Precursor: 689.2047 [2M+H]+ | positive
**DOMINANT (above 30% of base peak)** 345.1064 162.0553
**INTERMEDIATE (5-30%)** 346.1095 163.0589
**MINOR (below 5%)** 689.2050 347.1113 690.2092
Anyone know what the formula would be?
C15H15F3N2O4
Write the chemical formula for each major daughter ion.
162.0553 C9H8NO2+
From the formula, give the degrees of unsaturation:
8
What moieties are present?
carboxylic acid, amide, benzene ring, pyrrolidine, trifluoromethyl
Which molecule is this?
(3S,4S)-1-[3-(methylcarbamoyl)benzoyl]-4-(trifluoromethyl)pyrrolidine-3-carboxylic acid
Write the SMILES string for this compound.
CNC(=O)c1cccc(C(=O)N2CC(C(=O)O)C(C(F)(F)F)C2)c1
MS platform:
Bruker timsTOF Pro 2
Which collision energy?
stepped 20/40/60 eV
CCS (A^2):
232.8
